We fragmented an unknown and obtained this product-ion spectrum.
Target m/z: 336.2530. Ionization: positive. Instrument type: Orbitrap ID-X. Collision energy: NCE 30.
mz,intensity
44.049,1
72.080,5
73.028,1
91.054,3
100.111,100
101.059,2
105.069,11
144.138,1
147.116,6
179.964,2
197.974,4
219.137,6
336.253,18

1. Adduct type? [M+H]+
2. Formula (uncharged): C20H33NO3
3. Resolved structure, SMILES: C(COCCOC(=O)C(CC)(CC)c1ccccc1)N(CC)CC
4. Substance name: Oxeladin
